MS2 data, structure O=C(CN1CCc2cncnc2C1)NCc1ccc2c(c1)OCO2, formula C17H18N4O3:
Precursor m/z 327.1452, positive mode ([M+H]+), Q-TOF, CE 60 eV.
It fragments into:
strong (>30%): 135.0454 [C8H7O2+] 148.0881 [C8H10N3+]
medium (5-30%): 77.0405 [C6H5+] 105.0344 [C7H5O+] 119.0613 [C7H7N2+]
weak (<5%): 79.0554 [C6H7+] 120.0681 [C7H8N2+] 136.0848 149.0849
